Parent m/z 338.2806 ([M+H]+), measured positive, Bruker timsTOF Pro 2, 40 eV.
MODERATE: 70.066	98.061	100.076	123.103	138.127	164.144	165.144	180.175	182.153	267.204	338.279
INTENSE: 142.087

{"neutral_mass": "337.2729", "precursor_ion": "C19H36N3O2+", "fragments": "180.175 C12H22N+, 164.144 C11H18N+, 142.087 C7H12NO2+, 138.127 C9H16N+, 123.103 C8H13N+, 100.076 C5H10NO+, 98.061 C5H8NO+, 70.066 C4H8N+", "diagnostic_ions": "70.066 = pyrrolinium (proline/pyrrolidine immonium)", "formula": "C19H35N3O2", "rdbe": "4", "groups": "lactam; alcohol; tertiary amine; piperidine; pyrrolidine", "smiles": "O=C1CCCN1CC(O)CN1CCC(CCCN2CCCC2)CC1"}
